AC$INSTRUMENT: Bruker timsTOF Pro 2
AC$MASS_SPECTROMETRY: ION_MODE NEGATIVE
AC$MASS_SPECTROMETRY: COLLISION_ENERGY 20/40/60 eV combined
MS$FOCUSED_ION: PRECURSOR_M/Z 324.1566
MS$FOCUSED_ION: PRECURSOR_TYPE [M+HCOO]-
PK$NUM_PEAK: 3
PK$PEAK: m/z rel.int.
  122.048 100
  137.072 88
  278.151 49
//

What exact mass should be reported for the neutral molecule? 279.1583
Molecular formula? C14H21N3O3
What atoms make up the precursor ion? C15H22N3O5-
Peak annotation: 278.151 C14H20N3O3-; 137.072 C7H9N2O-; 122.048 C6H6N2O-
Proposed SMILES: COc1ncc(C)cc1NC(=O)NC1(C)CCOCC1
Which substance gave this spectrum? 3-(2-methoxy-5-methylpyridin-3-yl)-1-(4-methyloxan-4-yl)urea
